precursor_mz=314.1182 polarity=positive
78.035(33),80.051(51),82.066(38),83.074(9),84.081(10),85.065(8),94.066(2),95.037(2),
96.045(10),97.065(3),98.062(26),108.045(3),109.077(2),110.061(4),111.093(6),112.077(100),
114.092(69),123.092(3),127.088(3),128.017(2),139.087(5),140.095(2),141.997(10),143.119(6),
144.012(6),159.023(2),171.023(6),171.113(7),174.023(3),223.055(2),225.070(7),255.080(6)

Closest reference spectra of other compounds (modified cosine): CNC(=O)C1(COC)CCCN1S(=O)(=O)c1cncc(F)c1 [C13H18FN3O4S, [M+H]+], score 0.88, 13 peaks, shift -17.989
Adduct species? [M+H]+
Predicted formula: C13H19N3O4S
Name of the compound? 2-(methoxymethyl)-N-methyl-1-(pyridine-3-sulfonyl)pyrrolidine-2-carboxamide
Canonical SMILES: CNC(=O)C1(COC)CCCN1S(=O)(=O)c1cccnc1
MS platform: Bruker timsTOF Pro 2
Collision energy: 40 eV
